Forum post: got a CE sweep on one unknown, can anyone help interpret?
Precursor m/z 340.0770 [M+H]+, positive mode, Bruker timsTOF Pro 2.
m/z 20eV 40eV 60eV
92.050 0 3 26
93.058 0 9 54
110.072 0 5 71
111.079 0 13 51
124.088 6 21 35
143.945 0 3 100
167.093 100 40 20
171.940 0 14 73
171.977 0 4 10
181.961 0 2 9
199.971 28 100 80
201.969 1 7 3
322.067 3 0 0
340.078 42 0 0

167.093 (C7H11N4O+) rules the low-energy spectrum, and 143.945 (C4H3BrN+) rules the high-energy one.
Question: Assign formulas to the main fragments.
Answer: 199.971 C7H7BrNO+, 171.977 C6H7BrN+, 171.940 C5H3BrNO+, 167.093 C7H11N4O+, 143.945 C4H3BrN+, 124.088 C6H10N3+, 110.072 C5H8N3+, 93.058 C6H7N+
Question: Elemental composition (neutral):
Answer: C13H18BrN5O
Question: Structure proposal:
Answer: c1c(Br)cc(C(=O)NCC(C)c2nncn2C)n1CC
